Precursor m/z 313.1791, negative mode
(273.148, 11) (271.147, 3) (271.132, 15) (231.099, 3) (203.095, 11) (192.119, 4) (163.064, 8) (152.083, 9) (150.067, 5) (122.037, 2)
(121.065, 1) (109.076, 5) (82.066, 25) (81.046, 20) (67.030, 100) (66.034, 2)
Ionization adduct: [M-H]-. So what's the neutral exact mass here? 314.1855. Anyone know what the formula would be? C16H22N6O. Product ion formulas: 273.148 C13H17N6O-, 271.132 C13H15N6O-, 203.095 C10H11N4O-, 163.064 C7H7N4O-, 152.083 C7H10N3O-, 150.067 C7H8N3O-, 109.076 C6H9N2-, 67.030 C3H3N2-. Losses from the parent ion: C3H6 (propene) to 271.132. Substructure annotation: amide; pyrazole. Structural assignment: CC(C)n1nccc1C(=O)NCc1nnc(C2CC2)n1C1CC1. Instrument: Bruker timsTOF Pro 2. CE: 40 eV. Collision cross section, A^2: 181.0.
